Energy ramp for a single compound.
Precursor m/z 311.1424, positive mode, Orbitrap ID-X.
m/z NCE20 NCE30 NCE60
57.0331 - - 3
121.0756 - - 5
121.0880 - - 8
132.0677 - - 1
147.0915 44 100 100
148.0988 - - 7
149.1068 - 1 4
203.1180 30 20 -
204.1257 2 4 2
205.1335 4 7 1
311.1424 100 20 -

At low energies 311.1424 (C15H23N2O3S+) dominates the spectrum; 147.0915 (C9H11N2+) does so at high energies.
Adduct	[M+H]+
Fragments	203.1180 C12H15N2O+; 147.0915 C9H11N2+
Formula	C15H22N2O3S
Smiles	CCC(=O)N1CCCc2cc(NS(=O)(=O)C(C)C)ccc21
